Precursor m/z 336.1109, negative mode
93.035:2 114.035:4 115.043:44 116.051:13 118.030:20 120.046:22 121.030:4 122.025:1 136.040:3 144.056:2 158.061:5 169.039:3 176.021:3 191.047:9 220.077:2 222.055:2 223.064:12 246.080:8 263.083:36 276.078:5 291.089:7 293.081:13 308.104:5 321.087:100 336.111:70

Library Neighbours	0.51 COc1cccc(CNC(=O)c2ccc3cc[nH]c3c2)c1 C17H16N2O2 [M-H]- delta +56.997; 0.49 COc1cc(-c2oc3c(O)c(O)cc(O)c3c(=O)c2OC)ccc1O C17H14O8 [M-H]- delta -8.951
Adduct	[M-H]-
Formula	C17H15N5O3
Smiles	CN(Cc1ccc([N+](=O)[O-])cc1)C(=O)c1cccc(-n2ccnn2)c1
Instrument	Bruker timsTOF Pro 2
Collision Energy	stepped 20/40/60 eV
Ccs	175.2
